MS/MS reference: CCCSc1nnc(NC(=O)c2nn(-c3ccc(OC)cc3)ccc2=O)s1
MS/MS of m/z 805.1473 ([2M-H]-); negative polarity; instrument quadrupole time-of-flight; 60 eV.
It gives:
[174.056] 100 / [269.068] 39 / [402.070] 21 "C17H16N5O3S2-" / [227.007] 7
